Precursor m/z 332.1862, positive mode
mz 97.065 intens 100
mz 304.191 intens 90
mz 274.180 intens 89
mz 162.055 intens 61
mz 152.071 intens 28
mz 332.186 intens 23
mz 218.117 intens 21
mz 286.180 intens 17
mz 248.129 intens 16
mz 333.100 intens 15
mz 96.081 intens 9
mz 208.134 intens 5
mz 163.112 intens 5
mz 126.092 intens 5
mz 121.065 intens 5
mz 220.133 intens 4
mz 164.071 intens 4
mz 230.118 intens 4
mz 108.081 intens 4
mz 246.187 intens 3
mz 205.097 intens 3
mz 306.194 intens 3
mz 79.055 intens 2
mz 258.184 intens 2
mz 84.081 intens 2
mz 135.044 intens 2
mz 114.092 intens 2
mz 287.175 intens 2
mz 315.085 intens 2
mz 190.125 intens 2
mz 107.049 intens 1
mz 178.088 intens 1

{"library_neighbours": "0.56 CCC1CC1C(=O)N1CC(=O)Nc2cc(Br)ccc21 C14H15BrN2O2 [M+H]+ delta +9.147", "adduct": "[M+H-NH3]+", "formula": "C19H28N2O4", "groups": "amide; benzene ring", "smiles": "CCC(C)c1ccccc1OCC(=O)NCC1(C(N)=O)CCOCC1", "instrument": "Bruker timsTOF Pro 2", "collision_energy": "20 eV", "ccs": "183.2"}
